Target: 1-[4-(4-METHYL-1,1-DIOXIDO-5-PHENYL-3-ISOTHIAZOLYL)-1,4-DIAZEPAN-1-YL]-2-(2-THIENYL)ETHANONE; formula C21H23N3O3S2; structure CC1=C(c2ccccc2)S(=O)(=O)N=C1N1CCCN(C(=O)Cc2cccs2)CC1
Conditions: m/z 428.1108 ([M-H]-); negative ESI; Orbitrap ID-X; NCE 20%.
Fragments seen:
112.953: 6
112.985: 100
238.069: 9
240.150: 24 C15H18N3-
304.111: 24 C15H18N3O2S-
364.147: 34 C21H22N3OS-
